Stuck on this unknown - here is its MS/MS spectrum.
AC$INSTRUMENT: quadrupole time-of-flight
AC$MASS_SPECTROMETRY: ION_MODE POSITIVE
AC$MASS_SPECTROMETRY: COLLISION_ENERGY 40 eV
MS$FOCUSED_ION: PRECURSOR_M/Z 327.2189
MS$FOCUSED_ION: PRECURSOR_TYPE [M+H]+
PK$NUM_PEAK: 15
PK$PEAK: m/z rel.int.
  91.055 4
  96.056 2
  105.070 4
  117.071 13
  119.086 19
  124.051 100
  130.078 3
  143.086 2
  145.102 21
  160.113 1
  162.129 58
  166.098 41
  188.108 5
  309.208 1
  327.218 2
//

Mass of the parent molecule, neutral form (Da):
326.2107
What's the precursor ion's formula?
C19H27N4O+
Major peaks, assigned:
166.098 C8H12N3O+; 162.129 C11H16N+; 145.102 C11H13+; 124.051 C5H6N3O+; 119.086 C9H11+
Give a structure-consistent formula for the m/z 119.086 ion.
C9H11+
Q: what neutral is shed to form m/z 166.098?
C11H15N
Can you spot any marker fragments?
91.055 = benzyl/tropylium
Give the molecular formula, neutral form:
C19H26N4O
Anyone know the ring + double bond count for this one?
9
Which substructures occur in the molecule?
urea; benzene ring; pyrazole
Resolved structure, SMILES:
Cc1cc(NC(=O)N2CCCc3ccccc3CC2)nn1C(C)C
Identity:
N-[5-methyl-1-(propan-2-yl)-1H-pyrazol-3-yl]-1,2,3,4,5,6-hexahydro-3-benzazocine-3-carboxamide
